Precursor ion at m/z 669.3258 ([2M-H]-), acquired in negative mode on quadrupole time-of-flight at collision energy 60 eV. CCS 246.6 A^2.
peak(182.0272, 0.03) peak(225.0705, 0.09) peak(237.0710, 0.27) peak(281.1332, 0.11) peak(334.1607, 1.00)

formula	C17H25N3O2S
fragments	281.1332 C14H21N2O2S-, 225.0705 C10H13N2O2S-
groups	aniline nitrogen; nitrile; sulfonamide; benzene ring
smiles	CCNS(=O)(=O)c1ccc2c(c1)N(CC(C)(C)CCC#N)CC2
name	1-(4-cyano-2,2-dimethylbutyl)-N-ethyl-2,3-dihydro-1H-indole-6-sulfonamide
